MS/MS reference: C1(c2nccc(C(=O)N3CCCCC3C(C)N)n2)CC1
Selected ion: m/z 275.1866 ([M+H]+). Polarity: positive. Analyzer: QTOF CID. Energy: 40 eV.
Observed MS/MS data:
67.0549 [6.3]
70.0659 [4.4]
84.0815 [26.4]
93.0706 [5.6]
95.0862 [34.3]
110.0967 [2.7]
112.1125 [100.0]
119.0609 [24.1]
121.0764 [3.5]
147.0924 [2.5]
164.0825 [2.4]
174.1035 [6.0]
230.1658 [7.5]
257.1767 [93.4]
